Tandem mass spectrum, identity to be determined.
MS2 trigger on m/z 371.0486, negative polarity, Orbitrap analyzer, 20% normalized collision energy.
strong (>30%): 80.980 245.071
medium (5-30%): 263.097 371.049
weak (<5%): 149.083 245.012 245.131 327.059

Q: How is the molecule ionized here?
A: [M-H]-
Q: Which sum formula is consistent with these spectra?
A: C13H16N4O5S2
Q: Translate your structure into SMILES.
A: COCCn1nnc2c1CCN(S(=O)(=O)c1cc(C(=O)O)cs1)C2
